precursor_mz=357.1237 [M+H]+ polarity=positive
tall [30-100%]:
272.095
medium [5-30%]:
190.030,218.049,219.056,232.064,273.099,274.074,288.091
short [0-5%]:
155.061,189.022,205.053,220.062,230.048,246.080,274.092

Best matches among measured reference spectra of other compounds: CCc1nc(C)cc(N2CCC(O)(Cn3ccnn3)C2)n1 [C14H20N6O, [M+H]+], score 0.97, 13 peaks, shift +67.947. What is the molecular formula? C17H17ClN6O. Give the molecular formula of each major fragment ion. 288.091 C15H15ClN3O+, 272.095 C15H15ClN3+, 232.064 C12H11ClN3+, 219.056 C14H7N2O+, 218.049 C11H9ClN3+. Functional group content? alcohol, benzene ring, pyrrolidine, pyrimidine, aryl chloride. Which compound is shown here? 1-[2-(3-chlorophenyl)pyrimidin-4-yl]-3-[(1H-1,2,3-triazol-1-yl)methyl]pyrrolidin-3-ol. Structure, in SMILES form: OC1(Cn2ccnn2)CCN(c2ccnc(-c3cccc(Cl)c3)n2)C1. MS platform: Bruker timsTOF Pro 2. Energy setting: 40 eV. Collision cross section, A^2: 185.5.
